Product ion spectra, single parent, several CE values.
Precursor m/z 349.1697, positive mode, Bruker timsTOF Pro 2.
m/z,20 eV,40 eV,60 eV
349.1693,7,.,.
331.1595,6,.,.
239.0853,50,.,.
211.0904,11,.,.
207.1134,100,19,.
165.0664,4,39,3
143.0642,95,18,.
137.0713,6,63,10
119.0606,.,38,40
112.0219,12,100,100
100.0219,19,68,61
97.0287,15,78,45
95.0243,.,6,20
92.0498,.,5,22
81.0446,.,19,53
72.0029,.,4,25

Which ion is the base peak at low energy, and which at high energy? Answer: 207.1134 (C11H15N2O2+) and 112.0219 (C5H6NS+), respectively.
Question: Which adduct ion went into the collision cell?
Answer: [M+H]+
Question: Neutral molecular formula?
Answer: C17H24N4O2S
Question: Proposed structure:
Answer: Cc1csc(CN(C)C(=O)C2CCOC2c2cnn(C(C)C)c2)n1
